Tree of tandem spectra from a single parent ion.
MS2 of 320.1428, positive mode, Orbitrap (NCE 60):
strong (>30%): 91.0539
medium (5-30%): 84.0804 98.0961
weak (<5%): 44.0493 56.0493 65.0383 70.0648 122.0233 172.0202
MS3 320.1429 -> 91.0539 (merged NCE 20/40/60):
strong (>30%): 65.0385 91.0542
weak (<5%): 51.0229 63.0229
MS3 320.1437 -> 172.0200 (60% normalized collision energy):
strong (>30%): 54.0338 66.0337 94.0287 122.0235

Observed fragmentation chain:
C16H22N3O2S+ -(C9H15N3O2S)-> C7H7+
adduct	[M+H]+
formula	C16H21N3O2S
name	1-[(1-benzyl-1H-pyrazol-4-yl)sulfonyl]-3-methylpiperidine
smiles	CC1CCCN(S(=O)(=O)c2cnn(Cc3ccccc3)c2)C1
